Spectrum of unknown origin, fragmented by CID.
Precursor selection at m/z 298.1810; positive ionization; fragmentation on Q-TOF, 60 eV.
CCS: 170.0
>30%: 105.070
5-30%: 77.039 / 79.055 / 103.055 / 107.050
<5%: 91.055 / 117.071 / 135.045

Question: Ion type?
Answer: [M+H]+
Question: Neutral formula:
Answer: C19H23NO2
Question: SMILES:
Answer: Cc1ccc(CC(C)N(C)Cc2ccc(C(=O)O)cc2)cc1
